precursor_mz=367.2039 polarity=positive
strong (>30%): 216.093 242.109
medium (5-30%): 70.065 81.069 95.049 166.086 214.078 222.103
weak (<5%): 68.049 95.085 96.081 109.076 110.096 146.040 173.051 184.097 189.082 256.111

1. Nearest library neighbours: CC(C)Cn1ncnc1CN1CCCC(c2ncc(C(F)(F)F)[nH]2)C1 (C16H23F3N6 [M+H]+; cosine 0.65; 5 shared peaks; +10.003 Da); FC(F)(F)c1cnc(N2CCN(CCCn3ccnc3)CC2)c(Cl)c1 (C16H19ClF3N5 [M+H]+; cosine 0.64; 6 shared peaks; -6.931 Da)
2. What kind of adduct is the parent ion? [M+H]+
3. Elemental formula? C20H23FN6
4. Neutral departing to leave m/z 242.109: C6H11N3
5. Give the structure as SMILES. Cc1cnn(CCN2CCN(c3ncnc(-c4ccccc4)c3F)CC2)c1
6. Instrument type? Orbitrap ID-X
7. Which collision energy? NCE 60%
